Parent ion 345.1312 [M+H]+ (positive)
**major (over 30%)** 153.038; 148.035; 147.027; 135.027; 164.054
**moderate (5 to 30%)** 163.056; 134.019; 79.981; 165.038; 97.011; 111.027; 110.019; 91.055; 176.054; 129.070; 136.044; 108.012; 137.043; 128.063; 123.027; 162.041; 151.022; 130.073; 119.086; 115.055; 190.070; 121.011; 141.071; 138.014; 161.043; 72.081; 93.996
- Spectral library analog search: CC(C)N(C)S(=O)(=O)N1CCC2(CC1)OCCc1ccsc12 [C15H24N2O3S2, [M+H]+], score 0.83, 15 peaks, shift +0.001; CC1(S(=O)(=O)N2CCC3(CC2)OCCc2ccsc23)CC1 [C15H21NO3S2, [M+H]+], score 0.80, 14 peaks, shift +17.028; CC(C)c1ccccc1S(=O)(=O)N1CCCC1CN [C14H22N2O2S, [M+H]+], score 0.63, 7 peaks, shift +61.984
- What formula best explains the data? C15H24N2O3S2
- What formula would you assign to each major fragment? 165.038 C9H9OS+, 164.054 C9H10NS+, 153.038 C8H9OS+, 148.035 C9H8S+, 147.027 C9H7S+, 135.027 C8H7S+, 134.019 C8H6S+, 79.981 H2NO2S+
- Please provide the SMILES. CCN(CC)S(=O)(=O)N1CCC2(CC1)OCCc1ccsc12
- Instrument: Bruker timsTOF Pro 2
- Which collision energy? 60 eV
- Collision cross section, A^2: 176.4
